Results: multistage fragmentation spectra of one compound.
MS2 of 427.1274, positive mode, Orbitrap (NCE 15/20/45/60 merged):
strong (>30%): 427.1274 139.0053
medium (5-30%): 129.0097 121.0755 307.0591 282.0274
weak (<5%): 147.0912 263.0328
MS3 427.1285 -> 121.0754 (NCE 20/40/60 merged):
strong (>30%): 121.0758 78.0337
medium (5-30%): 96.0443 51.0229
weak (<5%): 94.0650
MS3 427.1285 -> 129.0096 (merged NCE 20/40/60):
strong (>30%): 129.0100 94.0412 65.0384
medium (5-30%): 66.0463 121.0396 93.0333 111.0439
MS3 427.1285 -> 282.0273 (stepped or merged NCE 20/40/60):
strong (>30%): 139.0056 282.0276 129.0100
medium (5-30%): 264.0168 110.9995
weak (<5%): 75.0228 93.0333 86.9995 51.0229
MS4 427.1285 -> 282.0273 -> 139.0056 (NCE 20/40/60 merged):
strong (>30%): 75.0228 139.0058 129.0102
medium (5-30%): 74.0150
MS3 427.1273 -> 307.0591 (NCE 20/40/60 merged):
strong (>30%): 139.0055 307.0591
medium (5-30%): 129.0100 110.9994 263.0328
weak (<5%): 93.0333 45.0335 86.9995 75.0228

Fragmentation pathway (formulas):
C20H20ClN6O3+ -(C13H11ClN4O3)-> C7H9N2+
C20H20ClN6O3+ -(C7H8N2)-> C13H12ClN4O3+
adduct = [M+H]+
formula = C20H19ClN6O3
smiles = Cn1c(=O)c(C(=O)N2CCN(c3ccccn3)CC2)nn(-c2ccc(Cl)cc2)c1=O
